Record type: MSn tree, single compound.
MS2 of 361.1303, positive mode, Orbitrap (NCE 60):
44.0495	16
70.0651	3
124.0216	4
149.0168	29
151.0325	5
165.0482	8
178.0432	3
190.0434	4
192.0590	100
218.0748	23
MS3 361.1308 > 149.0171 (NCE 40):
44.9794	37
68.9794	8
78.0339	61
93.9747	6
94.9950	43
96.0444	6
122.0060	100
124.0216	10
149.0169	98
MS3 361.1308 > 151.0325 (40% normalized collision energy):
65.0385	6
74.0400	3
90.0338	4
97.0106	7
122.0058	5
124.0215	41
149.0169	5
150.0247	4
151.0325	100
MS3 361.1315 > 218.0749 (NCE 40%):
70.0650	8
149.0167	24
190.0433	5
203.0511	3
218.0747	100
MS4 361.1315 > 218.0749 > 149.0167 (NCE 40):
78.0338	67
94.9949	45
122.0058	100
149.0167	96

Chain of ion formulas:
C15H20F3N4OS+ -(C8H15F3N2O)-> C7H5N2S+
C15H20F3N4OS+ -(C8H13F3N2O)-> C7H7N2S+
C15H20F3N4OS+ -(C4H8F3NO)-> C11H12N3S+ -(C4H7N)-> C7H5N2S+
By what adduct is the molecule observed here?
[M+H]+
Molecular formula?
C15H19F3N4OS
Enter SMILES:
Cc1cc2c(N3CCN(CC(C)(O)C(F)(F)F)CC3)ncnc2s1
